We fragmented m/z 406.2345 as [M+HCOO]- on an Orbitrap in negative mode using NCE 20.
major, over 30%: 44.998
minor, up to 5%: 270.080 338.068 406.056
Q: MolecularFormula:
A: C20H31N3O3
Q: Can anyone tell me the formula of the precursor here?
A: C21H32N3O5-
Q: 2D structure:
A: COc1cccc(CCCNC(=O)N2CCN(C(=O)C(C)(C)C)CC2)c1
